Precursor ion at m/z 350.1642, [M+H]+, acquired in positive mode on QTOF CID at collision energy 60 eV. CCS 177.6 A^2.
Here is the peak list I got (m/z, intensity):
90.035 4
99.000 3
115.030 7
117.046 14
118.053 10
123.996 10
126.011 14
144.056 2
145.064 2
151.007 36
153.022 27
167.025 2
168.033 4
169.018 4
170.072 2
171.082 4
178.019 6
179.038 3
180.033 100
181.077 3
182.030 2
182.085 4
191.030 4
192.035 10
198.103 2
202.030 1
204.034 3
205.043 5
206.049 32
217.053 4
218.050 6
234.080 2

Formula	C18H24ClN3O2
Smiles	c1(N2CCC(OCC3CCCCO3)CC2)ncc(Cl)c(C)c1C#N
